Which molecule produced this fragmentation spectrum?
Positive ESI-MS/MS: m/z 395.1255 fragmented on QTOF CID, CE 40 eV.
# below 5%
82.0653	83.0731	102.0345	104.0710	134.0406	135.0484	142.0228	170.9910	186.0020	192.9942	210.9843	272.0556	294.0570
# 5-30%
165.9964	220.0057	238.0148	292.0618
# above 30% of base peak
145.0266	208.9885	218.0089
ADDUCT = [M+H]+
FORMULA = C16H21F3N2O4S
SMILES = CCN(CC(=O)O)C1CCN(S(=O)(=O)c2ccccc2C(F)(F)F)CC1
NAME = 2-[ethyl({1-[2-(trifluoromethyl)benzenesulfonyl]piperidin-4-yl})amino]acetic acid
